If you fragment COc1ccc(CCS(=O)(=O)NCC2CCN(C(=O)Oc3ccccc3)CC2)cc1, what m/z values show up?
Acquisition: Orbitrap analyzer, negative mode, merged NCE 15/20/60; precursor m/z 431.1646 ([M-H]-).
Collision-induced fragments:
m/z 297.0914 (100.0) <C13H17N2O4S-> | 64.9697 (70.0) <HO2S-> | 93.0340 (62.1) <C6H5O-> | 63.9618 (20.0) <O2S-> | 431.1652 (10.8) <C22H27N2O5S-> | 156.9961 (7.6) | 48.9748 (3.3) <HOS-> | 185.0381 (2.9) <C7H9N2O2S->
